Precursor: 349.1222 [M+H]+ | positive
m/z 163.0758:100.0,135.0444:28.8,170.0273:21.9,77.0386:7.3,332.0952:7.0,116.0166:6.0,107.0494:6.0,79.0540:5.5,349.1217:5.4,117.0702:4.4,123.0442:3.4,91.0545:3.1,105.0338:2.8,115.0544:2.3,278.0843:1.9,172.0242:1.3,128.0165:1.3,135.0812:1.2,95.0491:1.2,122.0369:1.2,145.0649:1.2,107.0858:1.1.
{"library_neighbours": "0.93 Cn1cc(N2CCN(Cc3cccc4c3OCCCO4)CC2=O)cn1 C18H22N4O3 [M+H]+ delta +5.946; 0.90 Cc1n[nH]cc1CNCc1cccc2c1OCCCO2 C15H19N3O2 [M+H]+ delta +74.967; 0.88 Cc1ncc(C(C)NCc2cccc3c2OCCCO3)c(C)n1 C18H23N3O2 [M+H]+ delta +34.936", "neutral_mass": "348.1144", "formula": "C17H20N2O4S", "precursor_ion": "C17H21N2O4S+", "diagnostic_ions": "91.0545 = benzyl/tropylium; 77.0386 = phenyl", "smiles": "Cc1csc(=O)n1CCC(=O)NCc1cccc2c1OCCCO2", "name": "N-[(3,4-dihydro-2H-1,5-benzodioxepin-6-yl)methyl]-3-(4-methyl-2-oxo-2,3-dihydro-1,3-thiazol-3-yl)propanamide", "instrument": "Bruker timsTOF Pro 2", "collision_energy": "20/40/60 eV combined", "ccs": "183.3"}
